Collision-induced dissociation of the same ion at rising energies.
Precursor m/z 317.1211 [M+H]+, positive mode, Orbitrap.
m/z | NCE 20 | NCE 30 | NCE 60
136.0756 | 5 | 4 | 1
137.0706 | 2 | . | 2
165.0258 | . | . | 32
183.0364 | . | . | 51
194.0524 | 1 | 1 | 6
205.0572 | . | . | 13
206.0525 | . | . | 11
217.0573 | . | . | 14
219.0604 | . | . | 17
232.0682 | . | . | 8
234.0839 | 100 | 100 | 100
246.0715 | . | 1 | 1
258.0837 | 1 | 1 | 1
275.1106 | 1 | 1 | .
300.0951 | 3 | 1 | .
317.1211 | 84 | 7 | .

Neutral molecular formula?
C16H14F2N4O
Structure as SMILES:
Cc1cc(C2CCCN2c2cnc3cc(F)c(F)cc3n2)no1
